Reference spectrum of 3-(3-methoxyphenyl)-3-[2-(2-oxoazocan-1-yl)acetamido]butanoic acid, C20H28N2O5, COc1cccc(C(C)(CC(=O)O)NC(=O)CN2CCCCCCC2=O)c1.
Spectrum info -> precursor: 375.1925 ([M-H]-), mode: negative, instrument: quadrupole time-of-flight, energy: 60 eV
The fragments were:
183.121 8
183.114 28 C9H15N2O2-
165.104 100 C9H13N2O-
155.121 18 C8H15N2O-
147.082 8 C10H11O-
138.093 12 C8H12NO-
117.071 38 C9H9-
73.042 71 C2H5N2O-
